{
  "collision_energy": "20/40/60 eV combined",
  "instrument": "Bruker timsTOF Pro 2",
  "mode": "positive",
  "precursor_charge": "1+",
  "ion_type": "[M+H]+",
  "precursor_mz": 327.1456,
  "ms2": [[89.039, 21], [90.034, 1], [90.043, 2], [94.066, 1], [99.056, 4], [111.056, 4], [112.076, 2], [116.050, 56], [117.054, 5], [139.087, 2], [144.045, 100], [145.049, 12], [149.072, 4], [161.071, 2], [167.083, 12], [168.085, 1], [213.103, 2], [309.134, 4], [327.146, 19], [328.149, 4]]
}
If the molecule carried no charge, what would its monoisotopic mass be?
326.1379
Q: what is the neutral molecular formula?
C17H18N4O3
What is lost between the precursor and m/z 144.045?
C8H13N3O2
Structure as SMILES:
Cc1cc(C#N)ccc1C(=O)NC1COCC1Oc1cnn(C)c1
